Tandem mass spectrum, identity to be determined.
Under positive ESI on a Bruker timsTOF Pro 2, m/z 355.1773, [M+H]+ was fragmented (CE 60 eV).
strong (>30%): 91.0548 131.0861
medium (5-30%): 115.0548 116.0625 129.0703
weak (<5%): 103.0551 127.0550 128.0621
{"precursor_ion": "C19H23N4O3+", "formula": "C19H22N4O3", "smiles": "Cc1ccccc1C1(C(=O)N2CC3COCC3(c3nnc(N)o3)C2)CC1"}
